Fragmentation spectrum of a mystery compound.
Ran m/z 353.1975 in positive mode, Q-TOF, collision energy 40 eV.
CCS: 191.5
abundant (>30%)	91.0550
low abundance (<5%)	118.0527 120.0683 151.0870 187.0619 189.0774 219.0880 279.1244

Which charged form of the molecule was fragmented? [M+H]+
MONOISOTOPIC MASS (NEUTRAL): 352.1899
What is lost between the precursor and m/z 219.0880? C10H14
Peaks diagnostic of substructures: 91.0550 = benzyl/tropylium
Based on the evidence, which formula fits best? C20H24N4O2
Degree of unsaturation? 11
Name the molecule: N-benzyl-N-(2-methoxyethyl)-4-[3-(propan-2-yl)-1,2,4-oxadiazol-5-yl]pyridin-2-amine
Tentative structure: c1(-c2ccnc(N(CCOC)Cc3ccccc3)c2)nc(C(C)C)no1
